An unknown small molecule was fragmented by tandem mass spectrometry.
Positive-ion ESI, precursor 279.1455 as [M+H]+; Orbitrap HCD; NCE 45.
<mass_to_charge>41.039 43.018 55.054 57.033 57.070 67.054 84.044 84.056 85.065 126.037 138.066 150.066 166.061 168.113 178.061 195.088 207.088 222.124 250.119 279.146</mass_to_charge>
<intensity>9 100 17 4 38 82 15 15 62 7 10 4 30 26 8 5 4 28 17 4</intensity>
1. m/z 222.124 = C11H16N3O2+
2. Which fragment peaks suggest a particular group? 57.070 = butyl cation
3. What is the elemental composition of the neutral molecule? C13H18N4O3
4. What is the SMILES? O=C1CC(C(=O)Nc2cnn(CC3CCCO3)c2)CN1
